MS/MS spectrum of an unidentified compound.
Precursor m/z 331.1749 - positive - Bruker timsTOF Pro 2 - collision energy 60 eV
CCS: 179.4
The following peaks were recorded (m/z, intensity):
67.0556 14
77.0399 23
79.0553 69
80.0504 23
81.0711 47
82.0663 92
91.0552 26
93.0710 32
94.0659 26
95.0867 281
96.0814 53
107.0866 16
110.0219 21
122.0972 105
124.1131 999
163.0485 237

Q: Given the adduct [M+H]+, what is the neutral mass? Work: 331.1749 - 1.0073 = 330.1676 Da.
Taking C15H21F3N4O from the 41 candidates at 10 ppm (+2.7 ppm error, RDBE 6).
Major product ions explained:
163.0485 C6H6F3N2+, loss of C9H16N2O
124.1131 C8H14N+, loss of C7H8F3N3O
96.0814 C6H10N+, loss of C9H12F3N3O
95.0867 C7H11+, loss of C8H11F3N4O
82.0663 C5H8N+, loss of C10H14F3N3O
81.0711 C6H9+, loss of C9H13F3N4O
Answer: C15H21F3N4O, Cn1nc(CNC(=O)C23CCCCC2NCC3)cc1C(F)(F)F
Note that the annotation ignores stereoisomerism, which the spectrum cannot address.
